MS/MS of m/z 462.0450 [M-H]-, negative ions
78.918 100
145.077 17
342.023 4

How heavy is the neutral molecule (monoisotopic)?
463.0532
What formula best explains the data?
C23H18BrN3O3
Main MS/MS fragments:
342.023 C16H13BrN3O-; 145.077 C9H9N2-; 78.918 Br-
Structure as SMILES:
Cc1cc(C=C(C#N)C(=O)Nc2cccc(Br)c2)c(C)n1-c1ccc(C(=O)O)cc1
MS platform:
Orbitrap ID-X
CE:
60% (normalized)
